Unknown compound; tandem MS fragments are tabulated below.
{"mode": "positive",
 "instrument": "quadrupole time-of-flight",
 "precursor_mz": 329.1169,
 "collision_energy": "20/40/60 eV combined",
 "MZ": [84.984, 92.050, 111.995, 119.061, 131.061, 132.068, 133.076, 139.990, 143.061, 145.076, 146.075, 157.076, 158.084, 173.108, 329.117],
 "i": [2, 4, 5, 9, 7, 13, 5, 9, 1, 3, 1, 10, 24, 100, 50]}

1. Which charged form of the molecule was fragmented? [M+H]+
2. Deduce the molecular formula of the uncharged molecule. C17H17ClN4O
3. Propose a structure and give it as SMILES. C(NC(=O)c1ccncc1Cl)(c1nc2ccccc2[nH]1)C(C)C
